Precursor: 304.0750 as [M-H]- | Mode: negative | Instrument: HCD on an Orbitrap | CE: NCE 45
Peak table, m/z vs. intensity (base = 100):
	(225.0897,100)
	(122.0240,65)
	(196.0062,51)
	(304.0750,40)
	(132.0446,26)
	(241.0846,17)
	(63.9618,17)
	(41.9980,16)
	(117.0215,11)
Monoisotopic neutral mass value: 305.0834
m/z 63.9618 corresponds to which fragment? O2S-
What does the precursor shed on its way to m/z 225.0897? CH3O2S
Anyone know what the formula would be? C14H15N3O3S
Inferred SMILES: Cc1cc(C)nc(C(=O)Nc2ccc(S(C)(=O)=O)cc2)n1
